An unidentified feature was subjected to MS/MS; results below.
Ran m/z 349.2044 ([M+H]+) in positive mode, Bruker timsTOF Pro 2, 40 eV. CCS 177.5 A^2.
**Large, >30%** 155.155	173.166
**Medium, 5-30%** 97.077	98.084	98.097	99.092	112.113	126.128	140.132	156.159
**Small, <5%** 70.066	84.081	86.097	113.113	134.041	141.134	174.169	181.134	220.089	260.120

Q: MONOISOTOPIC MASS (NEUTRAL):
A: 348.1962
Q: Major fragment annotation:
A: 173.166 C9H21N2O+; 155.155 C9H19N2+; 140.132 C8H16N2+; 112.113 C7H14N+; 98.097 C6H12N+
Q: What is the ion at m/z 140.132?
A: C8H16N2+
Q: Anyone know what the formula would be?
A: C18H25FN4O2
Q: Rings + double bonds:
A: 8
Q: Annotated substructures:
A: alcohol; tertiary amine; nitrile; urea; benzene ring; piperazine; aryl fluoride
Q: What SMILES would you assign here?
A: CC1CN(CC(C)(C)O)CCN1C(=O)NCc1cc(C#N)ccc1F
Q: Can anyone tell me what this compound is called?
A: N-[(5-cyano-2-fluorophenyl)methyl]-4-(2-hydroxy-2-methylpropyl)-2-methylpiperazine-1-carboxamide
